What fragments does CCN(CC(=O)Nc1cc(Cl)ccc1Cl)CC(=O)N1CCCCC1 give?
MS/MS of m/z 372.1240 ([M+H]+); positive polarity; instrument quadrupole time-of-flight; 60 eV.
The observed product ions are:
173.9878 100 C7H6Cl2N+
98.0966 65 C6H12N+
72.0808 21 C4H10N+
84.0808 13 C5H10N+
111.0002 8 C6H4Cl+
139.0190 5
138.0106 5 C7H5ClN+
70.0649 4 C4H8N+
102.0339 3
Ion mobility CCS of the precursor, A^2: 192.9
